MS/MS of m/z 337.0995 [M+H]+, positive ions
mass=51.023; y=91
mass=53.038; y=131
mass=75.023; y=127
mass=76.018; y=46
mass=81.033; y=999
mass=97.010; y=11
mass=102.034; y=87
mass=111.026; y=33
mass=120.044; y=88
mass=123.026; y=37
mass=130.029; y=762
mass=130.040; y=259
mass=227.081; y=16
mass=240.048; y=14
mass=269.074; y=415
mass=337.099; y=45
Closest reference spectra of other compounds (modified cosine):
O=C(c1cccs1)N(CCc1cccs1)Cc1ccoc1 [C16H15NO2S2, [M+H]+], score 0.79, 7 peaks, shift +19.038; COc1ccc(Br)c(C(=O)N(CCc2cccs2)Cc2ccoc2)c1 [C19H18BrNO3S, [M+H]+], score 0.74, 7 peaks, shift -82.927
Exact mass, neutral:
336.0932
Formulas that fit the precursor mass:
C11H20N4O4S2 (-1.1 ppm), C8H18F2N4O6S (+2.1 ppm), C19H16N2O2S (-3.1 ppm), C14H19F2O5P (-4.7 ppm); 50 CHNOPSFCl formulas within 5 ppm
Which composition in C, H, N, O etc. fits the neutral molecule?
C19H16N2O2S
Fragment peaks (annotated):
269.074 C15H13N2OS+; 130.029 C8H4NO+; 120.044 C7H6NO+; 102.034 C7H4N+; 81.033 C5H5O+; 75.023 C6H3+; 53.038 C4H5+; 51.023 C4H3+
Which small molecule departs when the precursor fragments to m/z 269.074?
C4H4O
Suggested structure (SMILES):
N#Cc1cccc(C(=O)N(CCc2cccs2)Cc2ccco2)c1
Instrument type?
Orbitrap ID-X, MSn scans merged into one pseudo-MS2
Collision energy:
merged NCE 15/20/40/60
